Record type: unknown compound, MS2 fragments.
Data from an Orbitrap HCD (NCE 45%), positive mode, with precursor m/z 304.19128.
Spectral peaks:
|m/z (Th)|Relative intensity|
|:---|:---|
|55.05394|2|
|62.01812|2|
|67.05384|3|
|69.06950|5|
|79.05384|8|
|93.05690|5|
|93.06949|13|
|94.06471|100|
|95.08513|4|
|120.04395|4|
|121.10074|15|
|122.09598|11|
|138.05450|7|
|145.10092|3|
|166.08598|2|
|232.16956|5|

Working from [M+H]+: M = 304.19128 - 1.0073 = 303.1840 Da.
Neutral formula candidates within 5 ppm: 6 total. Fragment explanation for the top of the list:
C11H25N7OS -0.4 ppm, 89%
C18H25NO3 +1.8 ppm, 96%
C15H26FNO4 -1.9 ppm, 91%
C16H27F2NS +2.6 ppm, 89%
C13H26ClN5O +4.7 ppm, 92%
Looks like C18H25NO3 is the answer: fragments fit, +1.8 ppm, RDBE 7.
Given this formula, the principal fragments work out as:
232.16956 C15H22NO+, loss of C3H4O2
138.05450 C7H8NO2+, loss of C11H18O
122.09598 C8H12N+, loss of C10H14O3
121.10074 C9H13+, loss of C9H13NO3
94.06471 C6H8N+, loss of C12H18O3
93.06949 C7H9+, loss of C11H17NO3
93.05690 C6H7N+, loss of C12H19O3
79.05384 C6H7+, loss of C12H19NO3
69.06950 C5H9+, loss of C13H17NO3
Fragment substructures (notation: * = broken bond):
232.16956 *c1ccc(NC(=O)CCC2CCCCC2)cc1
138.05450 *Nc1ccc(C(=O)O*)cc1
94.06471 *Nc1ccc(*)cc1
93.05690 *Nc1ccc(*)cc1
Pretty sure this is C1CCCC(CCC(=O)Nc2ccc(C(=O)OCC)cc2)C1 - formula checks out as C18H25NO3.
Heads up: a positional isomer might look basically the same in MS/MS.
